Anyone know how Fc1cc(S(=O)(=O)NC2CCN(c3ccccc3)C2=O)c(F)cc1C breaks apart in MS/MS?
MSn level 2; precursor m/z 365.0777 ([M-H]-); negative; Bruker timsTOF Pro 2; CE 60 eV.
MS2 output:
107.0297:999[C7H4F-] 148.0566:834 127.0355:708 212.0190:389[C9H7FNO2S-] 141.0516:151 77.9656:131[NO2S-] 101.0390:60[C8H5-] 121.0446:47[C3H9N2OS-] 104.0220:36 143.0370:21
CCS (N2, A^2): 249.4
